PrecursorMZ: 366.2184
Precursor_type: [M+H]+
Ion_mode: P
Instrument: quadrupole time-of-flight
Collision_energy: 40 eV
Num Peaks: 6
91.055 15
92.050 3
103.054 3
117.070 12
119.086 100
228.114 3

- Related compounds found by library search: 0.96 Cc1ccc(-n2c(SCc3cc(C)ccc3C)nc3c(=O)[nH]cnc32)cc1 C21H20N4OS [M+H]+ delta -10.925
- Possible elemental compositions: C14H29ClFN7O (+1.4 ppm), C22H27N3O2 (+2.2 ppm), C18H33ClFNO3 (-6.0 ppm), C15H32FN5S2 (+7.7 ppm); 34 CHNOPSFCl formulas within 10 ppm
- What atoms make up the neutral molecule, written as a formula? C22H27N3O2
- Major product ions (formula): 228.114 C13H14N3O+; 119.086 C9H11+; 117.070 C9H9+; 92.050 C6H6N+; 91.055 C7H7+
- Structure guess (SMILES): CCc1ccccc1CN1CC2OCCN(C(=O)c3ncccc3C)C2C1
